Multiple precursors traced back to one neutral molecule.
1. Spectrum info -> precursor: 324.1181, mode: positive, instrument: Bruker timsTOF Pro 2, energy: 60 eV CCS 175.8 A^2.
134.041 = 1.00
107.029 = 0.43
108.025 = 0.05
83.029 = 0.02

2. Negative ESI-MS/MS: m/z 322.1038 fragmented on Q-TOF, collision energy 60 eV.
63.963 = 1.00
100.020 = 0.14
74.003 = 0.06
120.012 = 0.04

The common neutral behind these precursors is 323.1108 from 324.1181 as [M+H]+; 323.1111 from 322.1038 as [M-H]-.
1. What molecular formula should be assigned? C15H18FN3O2S
2. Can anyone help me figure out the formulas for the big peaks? from the [M+H]+ precursor, 134.041 C8H5FN+, 107.029 C7H4F+
3. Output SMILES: N#Cc1ccc(CN2CCC(S(=O)(=O)NC3CC3)C2)c(F)c1
